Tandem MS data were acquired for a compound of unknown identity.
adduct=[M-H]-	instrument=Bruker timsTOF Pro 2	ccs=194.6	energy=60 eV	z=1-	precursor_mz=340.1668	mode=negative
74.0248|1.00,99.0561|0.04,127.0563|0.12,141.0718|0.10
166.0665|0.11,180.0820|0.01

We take [M-H]-, so the intact neutral weighs 340.1668 + 1.0073 = 341.1741 Da.
Formula: C19H23N3O3, +0.4 ppm, RDBE 10 (one of 42 candidates at 10 ppm).
Candidate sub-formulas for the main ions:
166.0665 C12H8N-, loss of C7H14N2O3
141.0718 C11H9-, loss of C8H13N3O3
127.0563 C10H7-, loss of C9H15N3O3
99.0561 C4H7N2O-, loss of C15H15NO2
74.0248 C2H4NO2-, loss of C17H18N2O; glycinate
Putative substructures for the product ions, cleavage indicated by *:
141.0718 *Cc1cccc2ccccc12
127.0563 *c1cccc2ccccc12
74.0248 *NCC(=O)O
Taken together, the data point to O=C(O)CNC(=O)CN1CCN(Cc2cccc3ccccc23)CC1 (C19H23N3O3).
